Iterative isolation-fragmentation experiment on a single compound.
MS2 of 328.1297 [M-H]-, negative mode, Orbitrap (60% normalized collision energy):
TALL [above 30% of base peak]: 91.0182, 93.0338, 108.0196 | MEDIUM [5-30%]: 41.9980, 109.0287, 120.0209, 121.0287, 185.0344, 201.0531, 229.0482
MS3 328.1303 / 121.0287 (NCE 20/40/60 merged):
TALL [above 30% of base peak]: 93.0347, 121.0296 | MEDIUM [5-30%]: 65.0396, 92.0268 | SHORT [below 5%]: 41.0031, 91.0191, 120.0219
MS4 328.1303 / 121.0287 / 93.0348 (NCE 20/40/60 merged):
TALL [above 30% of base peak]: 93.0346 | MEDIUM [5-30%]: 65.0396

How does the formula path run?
C17H18N3O4-, minus C10H13N3O2 gives C7H5O2-, minus CO gives C6H5O-
1. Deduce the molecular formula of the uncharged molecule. C17H19N3O4
2. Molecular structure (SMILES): C(=O)(Nc1cnn(CC2CCOCC2)c1)c1ccc2c(c1)OCO2
